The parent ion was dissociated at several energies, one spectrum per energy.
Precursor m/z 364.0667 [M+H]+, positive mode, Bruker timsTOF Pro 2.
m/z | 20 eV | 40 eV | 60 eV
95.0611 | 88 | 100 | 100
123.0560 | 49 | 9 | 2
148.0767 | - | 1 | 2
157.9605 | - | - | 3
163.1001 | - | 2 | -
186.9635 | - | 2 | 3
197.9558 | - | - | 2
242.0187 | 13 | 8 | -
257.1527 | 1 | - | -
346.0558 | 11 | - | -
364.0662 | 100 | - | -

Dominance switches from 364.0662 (C16H19BrN3O2+) to 95.0611 (C5H7N2+) across the collision energy range.
Formula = C16H18BrN3O2
Smiles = Cn1ccc(CC(=O)N2CC(C)(C)Oc3cc(Br)ccc32)n1
